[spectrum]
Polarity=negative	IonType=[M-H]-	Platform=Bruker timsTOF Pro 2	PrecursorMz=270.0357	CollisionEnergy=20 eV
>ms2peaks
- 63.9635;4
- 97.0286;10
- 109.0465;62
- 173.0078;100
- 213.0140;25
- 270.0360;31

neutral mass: 271.0427
candidate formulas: C10H10FN3O3S (+1.1 ppm), C7H15Cl2N5S (+1.7 ppm), C10H7F2N3O4 (+9.3 ppm); 35 CHNOPSFCl formulas within 10 ppm
formula: C10H10FN3O3S
fragments: 173.0078 C7H6FO2S-; 109.0465 C7H6F-; 63.9635 O2S-
groups: sulfonamide; benzene ring; aryl fluoride
smiles: n1oc(C)nc1NS(=O)(=O)Cc1cccc(F)c1
